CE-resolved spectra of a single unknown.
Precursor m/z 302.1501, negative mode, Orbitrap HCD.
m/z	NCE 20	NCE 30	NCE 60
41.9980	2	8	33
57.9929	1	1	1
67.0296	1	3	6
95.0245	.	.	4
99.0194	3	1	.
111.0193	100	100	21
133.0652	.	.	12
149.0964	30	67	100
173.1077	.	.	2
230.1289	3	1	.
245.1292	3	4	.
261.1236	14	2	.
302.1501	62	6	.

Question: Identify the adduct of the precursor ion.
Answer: [M-H]-
Question: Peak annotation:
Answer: 133.0652 C9H9O-, 111.0193 C4H3N2O2-, 41.9980 CNO-
Question: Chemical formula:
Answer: C16H21N3O3
Question: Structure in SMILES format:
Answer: Cc1nonc1NC(=O)C(C)Oc1ccc(C(C)(C)C)cc1
